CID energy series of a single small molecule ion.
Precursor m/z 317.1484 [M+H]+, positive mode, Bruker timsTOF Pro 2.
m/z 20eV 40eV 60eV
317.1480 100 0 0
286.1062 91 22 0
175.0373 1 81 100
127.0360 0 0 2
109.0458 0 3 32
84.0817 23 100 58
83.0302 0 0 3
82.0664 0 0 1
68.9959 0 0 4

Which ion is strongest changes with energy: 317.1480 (C15H20F3N2O2+) at the low end, 175.0373 (C8H6F3O+) at the high end.
1. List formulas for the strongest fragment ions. 286.1062 C14H15F3NO2+, 175.0373 C8H6F3O+, 84.0817 C5H10N+
2. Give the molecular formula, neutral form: C15H19F3N2O2
3. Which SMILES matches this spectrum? CNC1CCCN(C(=O)Cc2ccc(OC(F)(F)F)cc2)C1
4. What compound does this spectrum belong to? 1-[3-(methylamino)piperidin-1-yl]-2-[4-(trifluoromethoxy)phenyl]ethan-1-one
